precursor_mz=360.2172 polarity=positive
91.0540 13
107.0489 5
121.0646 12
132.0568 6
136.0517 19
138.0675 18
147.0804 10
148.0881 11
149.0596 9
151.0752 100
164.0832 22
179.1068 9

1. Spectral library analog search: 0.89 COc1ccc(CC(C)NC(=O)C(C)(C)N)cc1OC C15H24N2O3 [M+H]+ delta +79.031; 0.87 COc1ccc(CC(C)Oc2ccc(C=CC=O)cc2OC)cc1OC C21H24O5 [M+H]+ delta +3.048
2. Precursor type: [M+NH4]+
3. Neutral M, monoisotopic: 342.1831
4. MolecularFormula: C21H26O4
5. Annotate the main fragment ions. 164.0832 C10H12O2+; 151.0752 C9H11O2+; 136.0517 C8H8O2+
6. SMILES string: C=CCc1ccc(OC(C)Cc2ccc(OC)c(OC)c2)c(OC)c1
7. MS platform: Orbitrap ID-X
8. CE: NCE 60
